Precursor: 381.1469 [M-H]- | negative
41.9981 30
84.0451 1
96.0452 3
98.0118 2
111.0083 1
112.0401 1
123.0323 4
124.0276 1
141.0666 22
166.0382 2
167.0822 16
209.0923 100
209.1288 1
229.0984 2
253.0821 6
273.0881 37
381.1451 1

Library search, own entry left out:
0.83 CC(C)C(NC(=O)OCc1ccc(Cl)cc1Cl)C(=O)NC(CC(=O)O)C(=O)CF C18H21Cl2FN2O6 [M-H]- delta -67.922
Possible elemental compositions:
C18H23FN2O6 (+0.4 ppm), C16H23ClF4N4 (-1.5 ppm), C17H28ClFO6 (-4.4 ppm); 52 CHNOPSFCl formulas within 5 ppm
Which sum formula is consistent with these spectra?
C18H23FN2O6
Assigned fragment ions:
273.0881 C14H13N2O4-, 209.0923 C10H13N2O3-, 41.9981 CNO-
Deduced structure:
FCC(=O)C(CC(=O)O)NC(=O)C(NC(=O)OCc1ccccc1)C(C)C
Instrument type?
Orbitrap ID-X
CE:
stepped or merged NCE 15/20/60
